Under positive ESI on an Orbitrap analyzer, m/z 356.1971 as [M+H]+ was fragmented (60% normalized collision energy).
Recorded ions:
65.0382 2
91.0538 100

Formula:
C20H25N3O3
Detected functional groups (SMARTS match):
ketone, carbamate, benzene ring, pyrazole
Q: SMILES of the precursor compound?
CC(C)(C)n1nc(C2CCC(=O)C2)cc1NC(=O)OCc1ccccc1
